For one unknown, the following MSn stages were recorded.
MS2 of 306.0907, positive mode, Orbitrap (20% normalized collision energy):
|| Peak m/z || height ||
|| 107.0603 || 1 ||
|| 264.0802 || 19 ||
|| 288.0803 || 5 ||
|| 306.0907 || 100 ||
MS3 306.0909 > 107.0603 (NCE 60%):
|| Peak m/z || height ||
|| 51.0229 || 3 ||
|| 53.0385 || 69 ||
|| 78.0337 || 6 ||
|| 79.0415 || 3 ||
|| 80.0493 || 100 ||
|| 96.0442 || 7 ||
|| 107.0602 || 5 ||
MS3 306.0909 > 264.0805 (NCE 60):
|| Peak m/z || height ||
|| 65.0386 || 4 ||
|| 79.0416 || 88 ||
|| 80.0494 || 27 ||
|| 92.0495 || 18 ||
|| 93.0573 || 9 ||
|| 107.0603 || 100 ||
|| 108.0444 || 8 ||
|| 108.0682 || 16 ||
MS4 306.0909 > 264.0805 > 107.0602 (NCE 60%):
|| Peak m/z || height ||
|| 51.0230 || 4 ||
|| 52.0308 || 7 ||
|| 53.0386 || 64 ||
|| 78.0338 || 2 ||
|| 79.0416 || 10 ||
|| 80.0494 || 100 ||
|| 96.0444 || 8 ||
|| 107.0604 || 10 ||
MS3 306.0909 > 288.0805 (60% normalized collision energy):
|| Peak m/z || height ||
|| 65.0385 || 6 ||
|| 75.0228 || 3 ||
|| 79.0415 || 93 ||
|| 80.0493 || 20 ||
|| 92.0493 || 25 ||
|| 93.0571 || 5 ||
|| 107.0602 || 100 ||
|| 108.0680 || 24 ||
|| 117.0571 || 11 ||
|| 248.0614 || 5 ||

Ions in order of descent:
C14H16N3O3S+ -(C8H9NO3S)-> C6H7N2+
C14H16N3O3S+ -(C2H2O)-> C12H14N3O2S+ -(C6H7NO2S)-> C6H7N2+
C14H16N3O3S+ -(H2O)-> C14H14N3O2S+
Adduct: [M+H]+
Formula: C14H15N3O3S
Smiles: CC(=O)Nc1ccc(S(=O)(=O)NCc2cccnc2)cc1
Name: N-(4-{[(3-pyridinylmethyl)amino]sulfonyl}phenyl)acetamide
